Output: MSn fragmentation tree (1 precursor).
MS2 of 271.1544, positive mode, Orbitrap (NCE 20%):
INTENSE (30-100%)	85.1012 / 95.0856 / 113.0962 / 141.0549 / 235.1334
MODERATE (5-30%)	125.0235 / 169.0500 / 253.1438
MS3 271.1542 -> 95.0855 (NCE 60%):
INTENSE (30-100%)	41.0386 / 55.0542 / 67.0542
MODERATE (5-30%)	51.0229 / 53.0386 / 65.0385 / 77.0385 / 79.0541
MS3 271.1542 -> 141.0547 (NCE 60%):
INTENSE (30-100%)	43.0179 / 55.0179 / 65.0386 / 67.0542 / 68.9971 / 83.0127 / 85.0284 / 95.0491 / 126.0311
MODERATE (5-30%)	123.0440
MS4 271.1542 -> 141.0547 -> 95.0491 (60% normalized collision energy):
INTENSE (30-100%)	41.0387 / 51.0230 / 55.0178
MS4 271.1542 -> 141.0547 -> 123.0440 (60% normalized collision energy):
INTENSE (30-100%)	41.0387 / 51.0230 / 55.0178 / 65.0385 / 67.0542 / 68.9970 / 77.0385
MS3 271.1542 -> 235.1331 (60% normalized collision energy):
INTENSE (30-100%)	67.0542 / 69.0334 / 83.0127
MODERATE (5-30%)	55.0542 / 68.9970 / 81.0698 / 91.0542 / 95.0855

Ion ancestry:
C14H23O5+ -(C7H12O5)-> C7H11+
C14H23O5+ -(C7H14O2)-> C7H9O3+ -(CH2O2)-> C6H7O+
C14H23O5+ -(C7H14O2)-> C7H9O3+ -(H2O)-> C7H7O2+
C14H23O5+ -(H4O2)-> C14H19O3+
ADDUCT: [M+H]+
FORMULA: C14H22O5
SMILES: Cc1c(O)cc(CC(O)C(C)C(O)C(C)C)oc1=O
